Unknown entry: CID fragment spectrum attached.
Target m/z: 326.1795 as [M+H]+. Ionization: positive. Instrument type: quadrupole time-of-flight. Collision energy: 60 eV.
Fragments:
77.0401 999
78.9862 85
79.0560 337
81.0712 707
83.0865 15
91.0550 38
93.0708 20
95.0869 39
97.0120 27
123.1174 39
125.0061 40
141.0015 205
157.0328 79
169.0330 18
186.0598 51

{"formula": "C17H27NO3S", "smiles": "CC(CO)(NCCS(=O)(=O)c1ccccc1)C1CCCCC1", "name": "2-{[2-(benzenesulfonyl)ethyl]amino}-2-cyclohexylpropan-1-ol"}
